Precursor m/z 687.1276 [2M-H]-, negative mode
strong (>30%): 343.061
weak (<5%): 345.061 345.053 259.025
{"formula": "C16H13ClN4O3", "instrument": "Bruker timsTOF Pro 2", "collision_energy": "20 eV", "ccs": "241.8"}
